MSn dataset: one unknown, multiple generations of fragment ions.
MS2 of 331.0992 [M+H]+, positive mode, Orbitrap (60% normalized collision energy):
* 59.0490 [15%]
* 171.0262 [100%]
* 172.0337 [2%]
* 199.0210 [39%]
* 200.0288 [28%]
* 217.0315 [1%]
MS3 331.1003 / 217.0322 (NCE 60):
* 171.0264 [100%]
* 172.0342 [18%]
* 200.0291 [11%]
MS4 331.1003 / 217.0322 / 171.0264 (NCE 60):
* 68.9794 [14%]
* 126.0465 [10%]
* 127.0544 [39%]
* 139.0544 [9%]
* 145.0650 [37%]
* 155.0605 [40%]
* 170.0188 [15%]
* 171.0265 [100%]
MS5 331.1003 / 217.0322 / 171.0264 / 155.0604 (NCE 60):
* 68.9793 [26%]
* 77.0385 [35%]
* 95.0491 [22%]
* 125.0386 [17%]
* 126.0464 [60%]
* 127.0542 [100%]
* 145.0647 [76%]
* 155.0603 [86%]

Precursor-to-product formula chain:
C18H19O4S+, minus C6H10O2 gives C12H9O2S+, minus CH2O2 gives C11H7S+
- Write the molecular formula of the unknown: C18H18O4S
- Structure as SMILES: O(CC)C(=O)C(C)(C)Oc1cccc2c3ccccc3[s+]([O-])c12
